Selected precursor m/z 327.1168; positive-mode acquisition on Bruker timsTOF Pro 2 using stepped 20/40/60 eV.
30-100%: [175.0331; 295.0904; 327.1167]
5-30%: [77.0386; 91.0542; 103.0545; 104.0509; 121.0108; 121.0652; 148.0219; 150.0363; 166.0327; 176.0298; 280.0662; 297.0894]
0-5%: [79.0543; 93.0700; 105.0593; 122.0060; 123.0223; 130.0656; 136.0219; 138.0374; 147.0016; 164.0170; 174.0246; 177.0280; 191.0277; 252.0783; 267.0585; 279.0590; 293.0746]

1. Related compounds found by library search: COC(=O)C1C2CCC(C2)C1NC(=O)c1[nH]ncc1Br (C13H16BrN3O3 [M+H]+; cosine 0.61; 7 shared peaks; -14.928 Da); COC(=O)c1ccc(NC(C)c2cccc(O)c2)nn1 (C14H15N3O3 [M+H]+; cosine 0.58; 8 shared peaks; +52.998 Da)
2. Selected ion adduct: [M+H]+
3. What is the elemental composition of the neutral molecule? C18H18N2O2S
4. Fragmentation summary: 295.0904 C17H15N2OS+; 175.0331 C9H7N2S+; 121.0652 C8H9O+
5. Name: 12-[4-(2-methoxyethyl)phenoxy]-7-thia-9,11-diazatricyclo[6.4.0.0,2,6]dodeca-1(12),2(6),8,10-tetraene
6. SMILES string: COCCc1ccc(Oc2ncnc3sc4c(c23)CCC4)cc1
